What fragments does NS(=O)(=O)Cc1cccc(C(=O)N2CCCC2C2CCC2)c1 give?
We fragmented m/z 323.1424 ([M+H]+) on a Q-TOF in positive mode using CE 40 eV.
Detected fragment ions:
79.0552 39 C6H7+
90.0472 88 C7H6+
91.0552 462 C7H7+
106.0661 22 C7H8N+
118.0421 278 C8H6O+
119.0500 999 C8H7O+
129.0703 27
134.0608 66 C8H8NO+
198.0228 537 C8H8NO3S+
243.1622 36 C16H21NO+
Collision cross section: 176.2
